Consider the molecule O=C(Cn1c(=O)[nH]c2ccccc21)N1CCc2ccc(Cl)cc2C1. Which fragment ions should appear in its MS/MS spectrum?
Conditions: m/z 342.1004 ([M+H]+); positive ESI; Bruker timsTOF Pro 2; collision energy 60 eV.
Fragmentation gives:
peak_list <- data.frame(x = c(65.0390, 72.0435, 82.0654, 91.0539, 92.0495, 96.0812, 119.0607, 131.0606, 133.0864, 147.0555, 195.1147),
  ab = c(3, 8, 5, 6, 11, 3, 100, 2, 3, 29, 3))
